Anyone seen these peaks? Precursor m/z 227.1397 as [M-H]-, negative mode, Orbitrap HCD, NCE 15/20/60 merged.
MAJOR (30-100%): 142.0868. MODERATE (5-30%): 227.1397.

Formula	C11H20N2O3
Groups	carboxylic acid, urea
Smiles	CC(C)NC(=O)NC1(C(=O)O)CCCCC1
